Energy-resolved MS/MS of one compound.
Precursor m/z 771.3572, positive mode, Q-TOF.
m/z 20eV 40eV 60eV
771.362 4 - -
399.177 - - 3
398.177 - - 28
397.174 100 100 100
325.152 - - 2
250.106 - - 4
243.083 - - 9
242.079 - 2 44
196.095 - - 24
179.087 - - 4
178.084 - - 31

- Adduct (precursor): [2M+Na]+
- Fragment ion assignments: 397.174 C20H26N2NaO5+; 242.079 C12H13NNaO3+; 196.095 C8H15NNaO3+; 178.084 C8H13NNaO2+
- Chemical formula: C20H26N2O5
- Structure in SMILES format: O=C(O)CCN(CC1CCCO1)C(=O)CCN1C(=O)CCc2ccccc21
- Name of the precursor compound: 3-[3-(2-oxo-1,2,3,4-tetrahydroquinolin-1-yl)-N-[(oxolan-2-yl)methyl]propanamido]propanoic acid
